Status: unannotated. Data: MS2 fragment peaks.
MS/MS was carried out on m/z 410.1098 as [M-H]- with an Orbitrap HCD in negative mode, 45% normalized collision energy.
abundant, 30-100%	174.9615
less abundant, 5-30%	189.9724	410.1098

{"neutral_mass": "411.1184", "precursor_ion": "C19H22ClFN3O2S-", "formula": "C19H23ClFN3O2S", "rdbe": "9", "groups": "tertiary amine; sulfonamide; benzene ring; piperazine; aryl fluoride; aryl chloride", "smiles": "CN1CCN(C(CNS(=O)(=O)c2ccc(Cl)cc2)c2ccc(F)cc2)CC1"}
